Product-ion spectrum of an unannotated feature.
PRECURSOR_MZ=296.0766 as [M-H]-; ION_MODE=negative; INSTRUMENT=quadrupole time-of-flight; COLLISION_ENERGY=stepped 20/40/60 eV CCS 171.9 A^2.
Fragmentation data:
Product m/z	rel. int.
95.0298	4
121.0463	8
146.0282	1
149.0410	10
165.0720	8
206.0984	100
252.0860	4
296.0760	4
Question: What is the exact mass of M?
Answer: 297.0835
Question: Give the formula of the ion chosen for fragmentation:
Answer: C14H15FNO3S-
Question: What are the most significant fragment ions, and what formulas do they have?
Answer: 252.0860 C13H15FNOS-, 206.0984 C12H13FNO-, 149.0410 C9H6FO-, 121.0463 C8H6F-, 95.0298 C6H4F-
Question: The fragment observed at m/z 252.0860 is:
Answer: C13H15FNOS-
Question: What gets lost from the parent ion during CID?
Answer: CO2 (carbon dioxide) to 252.0860
Question: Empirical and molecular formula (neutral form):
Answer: C14H16FNO3S
Question: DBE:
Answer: 7
Question: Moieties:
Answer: carboxylic acid; amide; thioether; benzene ring; aryl fluoride
Question: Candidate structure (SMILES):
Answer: O=C(CCc1ccc(F)cc1)NC1(C(=O)O)CCSC1
